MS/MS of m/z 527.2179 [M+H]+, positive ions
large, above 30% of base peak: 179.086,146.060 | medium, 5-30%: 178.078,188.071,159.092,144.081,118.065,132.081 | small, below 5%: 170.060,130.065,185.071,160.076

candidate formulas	C19H37ClF2N2O10 (+0.3 ppm), C31H30N2O6 (+0.5 ppm), C25H44Cl2O3S2 (-0.5 ppm), C22H42Cl2F2O5S (+1.6 ppm), C15H30F4N8O8 (-3.1 ppm); 209 CHNOPSFCl formulas within 5 ppm
formula	C31H30N2O6
rdbe	18
class	Fluorenes
name	Fmoc-D-Trp(Boc)-OH
smiles	c1(CC(NC(=O)OCC2c3ccccc3-c3ccccc32)C(=O)O)cn(C(=O)OC(C)(C)C)c2ccccc12
instrument	Orbitrap ID-X
collision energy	NCE 60
